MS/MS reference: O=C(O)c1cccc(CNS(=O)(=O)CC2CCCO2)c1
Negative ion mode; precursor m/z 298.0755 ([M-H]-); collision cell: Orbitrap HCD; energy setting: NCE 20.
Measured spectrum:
63.9620 = 6 "O2S-" / 64.9698 = 2 "HO2S-" / 78.9854 = 10 "CH3O2S-" / 149.0272 = 7 "C5H9O3S-" / 150.0554 = 51 "C8H8NO2-" / 151.0428 = 7 "C5H11O3S-" / 164.0381 = 12 "C5H10NO3S-" / 170.0275 = 14 "C7H8NO2S-" / 196.0067 = 4 "C8H6NO3S-" / 214.0173 = 3 "C8H8NO4S-" / 254.0850 = 8 "C12H16NO3S-" / 298.0749 = 100 "C13H16NO5S-"
